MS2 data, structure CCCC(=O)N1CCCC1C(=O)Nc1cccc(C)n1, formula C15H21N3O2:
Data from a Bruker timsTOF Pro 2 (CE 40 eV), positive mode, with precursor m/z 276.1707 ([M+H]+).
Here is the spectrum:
Small peaks [0-5%] | 68.0499 [C4H6N+]	188.1180 [C11H14N3+]
Mid-size peaks [5-30%] | 92.0496 [C6H6N+]	140.1072 [C8H14NO+]	161.1081 [C10H13N2+]	168.1028 [C9H14NO2+]
Big peaks [30-100%] | 70.0659 [C4H8N+]	109.0766 [C6H9N2+]
Ion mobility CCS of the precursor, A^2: 165.3
